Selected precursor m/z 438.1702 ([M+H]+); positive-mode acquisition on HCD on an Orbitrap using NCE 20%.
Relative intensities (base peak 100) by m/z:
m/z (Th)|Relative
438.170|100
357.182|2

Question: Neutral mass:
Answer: 437.1634
Question: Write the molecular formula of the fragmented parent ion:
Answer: C21H24N7O2S+
Question: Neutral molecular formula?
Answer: C21H23N7O2S
Question: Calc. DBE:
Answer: 14
Question: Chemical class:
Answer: Organonitrogen compounds / Amines
Question: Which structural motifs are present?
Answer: aniline nitrogen, sulfonamide, benzene ring, pyrazole, pyrimidine
Question: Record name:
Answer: Pazopanib
Question: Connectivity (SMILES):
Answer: Cc1ccc(Nc2nccc(N(C)c3ccc4c(C)n(C)nc4c3)n2)cc1S(N)(=O)=O
